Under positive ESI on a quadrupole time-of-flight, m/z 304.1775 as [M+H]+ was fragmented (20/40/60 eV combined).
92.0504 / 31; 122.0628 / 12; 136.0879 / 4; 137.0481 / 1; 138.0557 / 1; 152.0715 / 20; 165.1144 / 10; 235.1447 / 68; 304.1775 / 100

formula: C15H21N5O2
fragments: 235.1447 C13H19N2O2+; 165.1144 C8H13N4+; 152.0715 C8H10NO2+; 136.0879 C7H10N3+; 92.0504 C6H6N+
smiles: C(c1nccc(OC)c1OC)N1CCCCC1c1nc[nH]n1
name: 3,4-dimethoxy-2-{[2-(1H-1,2,4-triazol-3-yl)piperidin-1-yl]methyl}pyridine
